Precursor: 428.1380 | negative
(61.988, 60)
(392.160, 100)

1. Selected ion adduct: [M+Cl]-
2. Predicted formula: C22H23N3O4
3. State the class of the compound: Diazanaphthalenes / Benzodiazines
4. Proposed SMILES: C#Cc1cccc(Nc2ncnc3cc(OCCOC)c(OCCOC)cc23)c1
5. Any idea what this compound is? Erlotinib
6. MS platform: Orbitrap ID-X
7. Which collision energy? NCE 15/20/60 merged
